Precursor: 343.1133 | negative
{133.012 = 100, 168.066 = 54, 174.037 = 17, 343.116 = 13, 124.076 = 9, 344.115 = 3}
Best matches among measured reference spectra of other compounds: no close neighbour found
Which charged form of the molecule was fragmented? [M-H]-
Chemical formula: C18H20N2O3S
In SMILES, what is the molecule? Cc1nc(-c2ccccc2)c(C(=O)NC2CCC(C(=O)O)CC2)s1
Which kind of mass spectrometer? Bruker timsTOF Pro 2
Energy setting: 20/40/60 eV combined
Collision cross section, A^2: 186.4
